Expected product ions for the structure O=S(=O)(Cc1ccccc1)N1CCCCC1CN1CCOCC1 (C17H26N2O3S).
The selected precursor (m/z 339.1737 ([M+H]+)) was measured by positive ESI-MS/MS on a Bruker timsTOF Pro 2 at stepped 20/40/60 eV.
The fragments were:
high, above 30% of base peak at m/z 91.055; 339.175.
mid, 5-30% at m/z 84.081; 98.097; 100.076; 188.144.
low, below 5% at m/z 65.038; 183.150.
